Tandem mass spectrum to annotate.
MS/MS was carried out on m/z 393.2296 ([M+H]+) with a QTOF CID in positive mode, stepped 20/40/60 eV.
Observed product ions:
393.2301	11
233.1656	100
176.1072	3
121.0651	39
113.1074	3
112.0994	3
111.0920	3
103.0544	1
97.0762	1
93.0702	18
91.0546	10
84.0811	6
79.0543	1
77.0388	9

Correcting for [M+H]+, the parent compound comes out at 393.2296 - 1.0073 = 392.2223 Da.
Mass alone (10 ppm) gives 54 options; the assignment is C23H28N4O2, error +2.8 ppm, RDBE 12.
Fragment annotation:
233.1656 C14H21N2O+, loss of C9H8N2O
121.0651 C8H9O+, loss of C15H20N4O
93.0702 C7H9+, loss of C16H20N4O2
91.0546 C7H7+, loss of C16H22N4O2; benzyl/tropylium
84.0811 C5H10N+, loss of C18H19N3O2
77.0388 C6H5+, loss of C17H24N4O2; phenyl
Bond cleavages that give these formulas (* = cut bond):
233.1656 *C(C)N1CCN(Cc2ccc(CO)cc2)CC1
121.0651 *Cc1ccc(CO)cc1
93.0702 *c1ccc(C)cc1
91.0546 *c1ccc(C)cc1
Correct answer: Cc1ccc(-c2noc(C(C)N3CCN(Cc4ccc(CO)cc4)CC3)n2)cc1 with formula C23H28N4O2
